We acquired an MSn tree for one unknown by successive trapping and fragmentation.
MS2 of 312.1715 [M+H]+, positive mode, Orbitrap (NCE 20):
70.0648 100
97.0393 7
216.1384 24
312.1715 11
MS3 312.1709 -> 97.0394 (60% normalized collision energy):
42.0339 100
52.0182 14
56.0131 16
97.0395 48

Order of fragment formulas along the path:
C18H22N3O2+ -(C14H17NO)-> C4H5N2O+
Composition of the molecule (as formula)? C18H21N3O2. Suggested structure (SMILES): Cc1cccc(CCC(=O)N2CCC(Oc3ncccn3)C2)c1.
